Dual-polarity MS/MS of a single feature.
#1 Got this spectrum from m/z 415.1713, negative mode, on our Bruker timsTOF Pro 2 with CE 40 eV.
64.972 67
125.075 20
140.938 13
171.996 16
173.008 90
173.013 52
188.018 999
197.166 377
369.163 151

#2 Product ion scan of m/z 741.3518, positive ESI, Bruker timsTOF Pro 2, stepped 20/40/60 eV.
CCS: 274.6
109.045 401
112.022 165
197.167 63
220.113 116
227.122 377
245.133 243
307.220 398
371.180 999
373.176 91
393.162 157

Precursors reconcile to 370.1731 from 415.1713 as [M+HCOO]-; 370.1723 from 741.3518 as [2M+H]+.
Formula	C18H27FN2O3S
Fragments	from the [2M+H]+ precursor, 371.180 C18H28FN2O3S+, 109.045 C7H6F+
Smiles	CC(C)C(C)NC(=O)C1CCN(S(=O)(=O)Cc2ccc(F)cc2)CC1
